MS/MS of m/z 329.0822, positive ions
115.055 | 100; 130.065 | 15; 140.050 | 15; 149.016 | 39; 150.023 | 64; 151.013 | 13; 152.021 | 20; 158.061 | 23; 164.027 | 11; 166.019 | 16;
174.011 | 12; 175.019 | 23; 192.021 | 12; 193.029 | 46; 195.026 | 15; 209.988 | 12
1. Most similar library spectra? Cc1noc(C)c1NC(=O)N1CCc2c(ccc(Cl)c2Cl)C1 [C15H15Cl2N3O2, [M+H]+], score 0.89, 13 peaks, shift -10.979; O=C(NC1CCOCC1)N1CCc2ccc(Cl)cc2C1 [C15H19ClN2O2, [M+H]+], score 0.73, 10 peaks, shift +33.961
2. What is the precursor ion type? [M+H]+
3. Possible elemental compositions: C15H18Cl2N2O2 (+1.2 ppm), C8H14F2N6O4S (-4.9 ppm), C13H14ClF5N2 (-5.0 ppm), C9H15F6N2O2P (-8.0 ppm), C8H17ClN6O4S (+8.8 ppm); 94 CHNOPSFCl formulas within 10 ppm
4. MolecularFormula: C15H18Cl2N2O2
5. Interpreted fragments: 158.061 C10H8NO+, 150.023 C9H7Cl+, 149.016 C9H6Cl+, 130.065 C9H8N+, 115.055 C9H7+
6. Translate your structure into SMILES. Clc1cc(Cl)cc2c1CCN(C(=O)NC1CCOCC1)C2
7. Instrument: Bruker timsTOF Pro 2
8. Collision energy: 60 eV
9. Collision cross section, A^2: 177.6
